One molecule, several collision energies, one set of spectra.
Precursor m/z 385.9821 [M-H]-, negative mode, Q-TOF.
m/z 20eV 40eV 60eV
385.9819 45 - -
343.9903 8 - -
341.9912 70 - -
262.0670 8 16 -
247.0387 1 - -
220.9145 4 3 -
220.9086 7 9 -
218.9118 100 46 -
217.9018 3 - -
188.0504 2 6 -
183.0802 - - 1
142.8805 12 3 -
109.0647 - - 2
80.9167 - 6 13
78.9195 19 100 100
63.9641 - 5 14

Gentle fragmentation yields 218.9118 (C6H4BrO2S-) as the main ion, while stronger fragmentation makes 78.9195 (Br-) the main ion.
Fragments	341.9912 C12H13BrN3O2S-, 262.0670 C12H12N3O2S-, 218.9118 C6H4BrO2S-, 78.9195 Br-, 63.9641 O2S-
Formula	C13H14BrN3O4S
Smiles	Cc1nn(C)c(C)c1NS(=O)(=O)c1cc(C(=O)O)ccc1Br
Name	4-bromo-3-[(1,3,5-trimethyl-1H-pyrazol-4-yl)sulfamoyl]benzoic acid
